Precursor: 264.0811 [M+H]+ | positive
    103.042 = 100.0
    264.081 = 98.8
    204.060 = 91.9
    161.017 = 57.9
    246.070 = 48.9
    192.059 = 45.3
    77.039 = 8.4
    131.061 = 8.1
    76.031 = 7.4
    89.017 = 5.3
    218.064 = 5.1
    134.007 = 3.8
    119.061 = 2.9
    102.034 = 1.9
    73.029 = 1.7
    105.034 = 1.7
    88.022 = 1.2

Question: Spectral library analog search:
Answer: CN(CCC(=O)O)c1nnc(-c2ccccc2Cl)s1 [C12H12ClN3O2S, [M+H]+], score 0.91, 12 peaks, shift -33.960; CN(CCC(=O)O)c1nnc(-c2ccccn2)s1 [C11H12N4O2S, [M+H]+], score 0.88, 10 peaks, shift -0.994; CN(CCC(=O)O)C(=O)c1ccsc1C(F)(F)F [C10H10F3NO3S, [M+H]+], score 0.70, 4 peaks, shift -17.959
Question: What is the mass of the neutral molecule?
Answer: 263.0728
Question: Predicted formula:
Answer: C12H13N3O2S
Question: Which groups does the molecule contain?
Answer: carboxylic acid; benzene ring
Question: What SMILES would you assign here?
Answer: CN(CCC(=O)O)c1nnc(-c2ccccc2)s1
Question: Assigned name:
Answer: 3-[methyl(5-phenyl-1,3,4-thiadiazol-2-yl)amino]propanoic acid
Question: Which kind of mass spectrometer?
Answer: Bruker timsTOF Pro 2
Question: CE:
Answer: 20/40/60 eV combined
